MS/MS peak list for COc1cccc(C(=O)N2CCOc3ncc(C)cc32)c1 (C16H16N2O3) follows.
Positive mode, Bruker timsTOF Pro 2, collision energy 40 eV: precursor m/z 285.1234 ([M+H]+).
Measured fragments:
w <5%: 123.069 [C7H9NO+]; 149.071 [C8H9N2O+]; 150.078 [C8H10N2O+] | m 5-30%: 79.054 [C6H7+]; 92.026 [C6H4O+] | s >30%: 77.039 [C6H5+]; 107.050 [C7H7O+]; 135.045 [C8H7O2+]
